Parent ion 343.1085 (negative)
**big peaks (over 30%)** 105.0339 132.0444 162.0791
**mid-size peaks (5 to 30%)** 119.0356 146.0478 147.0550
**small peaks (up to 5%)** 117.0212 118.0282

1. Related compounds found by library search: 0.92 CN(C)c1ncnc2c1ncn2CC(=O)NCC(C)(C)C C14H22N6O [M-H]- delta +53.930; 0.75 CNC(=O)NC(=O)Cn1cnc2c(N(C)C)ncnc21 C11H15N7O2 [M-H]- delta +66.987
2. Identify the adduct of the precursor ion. [M-H]-
3. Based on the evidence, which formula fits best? C16H17ClN6O
4. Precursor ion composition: C16H16ClN6O-
5. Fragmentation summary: 162.0791 C7H8N5-, 146.0478 C6H4N5-, 132.0444 C8H6NO-
6. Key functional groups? amide, benzene ring, imidazole, pyrimidine, aryl chloride
7. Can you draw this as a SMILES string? Cc1ccc(NC(=O)Cn2cnc3c(N(C)C)ncnc32)cc1Cl
8. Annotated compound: N-(3-chloro-4-methylphenyl)-2-[6-(dimethylamino)-9H-purin-9-yl]acetamide
9. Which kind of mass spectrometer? Bruker timsTOF Pro 2
10. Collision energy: 60 eV
11. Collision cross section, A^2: 187.5
